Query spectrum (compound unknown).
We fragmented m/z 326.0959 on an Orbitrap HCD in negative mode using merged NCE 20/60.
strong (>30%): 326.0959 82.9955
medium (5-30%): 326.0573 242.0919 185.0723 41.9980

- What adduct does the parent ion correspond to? [M-H]-
- Neutral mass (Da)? 327.1041
- Identify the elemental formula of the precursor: C17H16N3O2S-
- Major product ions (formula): 242.0919 C13H12N3O2-; 185.0723 C11H9N2O-; 82.9955 C4H3S-; 41.9980 CNO-
- Peak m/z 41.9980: CNO-
- Product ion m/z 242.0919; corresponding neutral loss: C4H4S
- Which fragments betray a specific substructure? 41.9980 = cyanate
- Proposed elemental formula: C17H17N3O2S
- What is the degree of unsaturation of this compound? 11
- Functional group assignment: amide, benzene ring, thiophene
- Identify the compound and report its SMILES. c1ccc(NC(=O)C2CC2)cc1C(C)=NNC(=O)c1cccs1
